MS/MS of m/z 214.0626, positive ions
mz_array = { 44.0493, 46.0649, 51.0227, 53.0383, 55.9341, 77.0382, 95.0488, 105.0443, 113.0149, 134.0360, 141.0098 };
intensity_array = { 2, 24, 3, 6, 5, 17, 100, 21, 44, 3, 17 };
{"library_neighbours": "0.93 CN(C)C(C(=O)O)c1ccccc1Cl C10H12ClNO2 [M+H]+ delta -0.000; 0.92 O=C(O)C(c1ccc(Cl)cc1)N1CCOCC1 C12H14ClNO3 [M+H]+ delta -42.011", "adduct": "[M+H]+", "neutral_mass": "213.0557", "formula": "C10H12ClNO2", "fragments": "141.0098 C7H6ClO+; 113.0149 C6H6Cl+; 77.0382 C6H5+; 46.0649 C2H8N+", "smiles": "CN(C)C(C(=O)O)c1ccc(Cl)cc1", "instrument": "Orbitrap ID-X", "collision_energy": "NCE 60%"}
